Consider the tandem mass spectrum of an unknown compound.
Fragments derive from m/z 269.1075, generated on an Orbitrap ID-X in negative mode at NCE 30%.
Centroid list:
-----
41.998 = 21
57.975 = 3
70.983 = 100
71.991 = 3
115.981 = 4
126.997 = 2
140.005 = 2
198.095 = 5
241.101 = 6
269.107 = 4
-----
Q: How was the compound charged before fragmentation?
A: [M-H]-
Q: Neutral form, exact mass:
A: 270.1150
Q: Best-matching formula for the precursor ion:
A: C11H17N4O2S-
Q: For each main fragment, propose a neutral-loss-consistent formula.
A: 41.998 CNO-
Q: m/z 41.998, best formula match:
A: CNO-
Q: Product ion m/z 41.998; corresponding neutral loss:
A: C10H17N3OS
Q: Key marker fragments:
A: 41.998 = cyanate
Q: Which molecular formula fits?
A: C11H18N4O2S
Q: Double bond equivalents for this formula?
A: 5
Q: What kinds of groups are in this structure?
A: urea; morpholine
Q: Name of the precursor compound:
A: 3-(2-methylpropyl)-N-(1,2,3-thiadiazol-5-yl)morpholine-4-carboxamide
Q: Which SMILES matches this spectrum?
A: C(C(C)C)C1COCCN1C(=O)Nc1cnns1
